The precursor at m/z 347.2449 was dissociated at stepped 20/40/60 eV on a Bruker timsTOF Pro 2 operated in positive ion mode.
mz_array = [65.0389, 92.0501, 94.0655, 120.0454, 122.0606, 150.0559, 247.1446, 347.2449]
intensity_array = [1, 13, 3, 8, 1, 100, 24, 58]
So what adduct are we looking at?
[M+H]+
Which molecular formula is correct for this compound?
C19H30N4O2
Annotation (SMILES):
COc1nc(C)ccc1C(=O)N1CCCCC(N2CCN(C)CC2)C1
